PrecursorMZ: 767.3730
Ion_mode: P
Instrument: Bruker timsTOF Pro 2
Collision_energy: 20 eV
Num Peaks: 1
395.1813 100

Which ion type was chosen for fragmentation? [2M+Na]+. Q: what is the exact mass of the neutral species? 372.1910. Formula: C18H24N6O3.
